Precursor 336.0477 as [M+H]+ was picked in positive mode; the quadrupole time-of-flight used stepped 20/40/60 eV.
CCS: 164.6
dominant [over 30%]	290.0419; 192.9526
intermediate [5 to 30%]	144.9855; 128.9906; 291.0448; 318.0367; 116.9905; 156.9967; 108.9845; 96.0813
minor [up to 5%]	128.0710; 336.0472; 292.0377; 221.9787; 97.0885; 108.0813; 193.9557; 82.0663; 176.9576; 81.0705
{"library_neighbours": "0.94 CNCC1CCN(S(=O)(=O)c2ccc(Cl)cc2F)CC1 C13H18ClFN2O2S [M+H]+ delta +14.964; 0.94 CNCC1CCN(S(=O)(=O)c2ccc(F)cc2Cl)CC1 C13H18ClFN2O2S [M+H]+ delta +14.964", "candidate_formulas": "C13H15ClFNO4S (+3.0 ppm), C11H18Cl2F2NO2P (-4.8 ppm), C8H16Cl2FN5O2S (+5.5 ppm), C17H7ClFN5 (+9.0 ppm); 96 CHNOPSFCl formulas within 10 ppm", "formula": "C13H15ClFNO4S", "precursor_ion": "C13H16ClFNO4S+", "smiles": "CC1C(C(=O)O)CCCN1S(=O)(=O)c1ccc(Cl)cc1F"}
